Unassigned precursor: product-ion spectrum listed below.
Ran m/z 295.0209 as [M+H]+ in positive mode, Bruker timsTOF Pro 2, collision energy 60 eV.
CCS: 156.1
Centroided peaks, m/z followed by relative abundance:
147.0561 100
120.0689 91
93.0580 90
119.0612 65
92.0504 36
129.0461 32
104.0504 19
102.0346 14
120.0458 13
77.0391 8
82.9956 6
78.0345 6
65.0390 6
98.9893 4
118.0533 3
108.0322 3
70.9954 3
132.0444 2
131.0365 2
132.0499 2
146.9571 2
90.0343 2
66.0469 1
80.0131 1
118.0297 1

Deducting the [M+H]+ adduct from the precursor gives 295.0209 - 1.0073 = 294.0136 Da.
Formula: C12H10N2O3S2, +1.2 ppm, RDBE 9 (one of 76 candidates at 10 ppm).
Explaining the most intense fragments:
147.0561 C8H7N2O+, loss of C4H4O2S2
129.0461 C8H5N2+, loss of C4H6O3S2
120.0689 C7H8N2+, loss of C5H3O3S2
119.0612 C7H7N2+, loss of C5H4O3S2
104.0504 C7H6N+, loss of C5H5NO3S2
93.0580 C6H7N+, loss of C6H4NO3S2
92.0504 C6H6N+, loss of C6H5NO3S2
Pieces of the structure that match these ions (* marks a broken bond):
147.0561 *Nc1cccc2c1C(=O)NC2
It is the C12H10N2O3S2 compound drawn as O=C1NCc2cccc(NS(=O)(=O)c3cccs3)c21.
